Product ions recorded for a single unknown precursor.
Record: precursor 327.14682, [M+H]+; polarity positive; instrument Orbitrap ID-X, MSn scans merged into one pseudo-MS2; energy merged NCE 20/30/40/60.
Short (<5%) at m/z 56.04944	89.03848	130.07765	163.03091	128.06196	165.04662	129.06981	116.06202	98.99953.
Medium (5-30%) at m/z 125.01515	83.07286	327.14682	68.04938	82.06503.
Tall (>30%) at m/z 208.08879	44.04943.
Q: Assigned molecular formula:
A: C16H23ClN2O3
Q: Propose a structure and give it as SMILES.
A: N1CCCC(C(OCCNC(=O)OC)c2cccc(Cl)c2)C1
